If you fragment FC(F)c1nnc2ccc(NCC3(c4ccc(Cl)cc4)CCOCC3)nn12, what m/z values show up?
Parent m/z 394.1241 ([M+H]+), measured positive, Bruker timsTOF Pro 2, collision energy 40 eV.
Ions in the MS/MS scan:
strong (>30%): 171.049 [C6H5F2N4+] 186.059 [C6H6F2N5+] 394.125 [C18H19ClF2N5O+]
medium (5-30%): 125.016 151.043 166.054 198.059 [C7H6F2N5+] 199.067
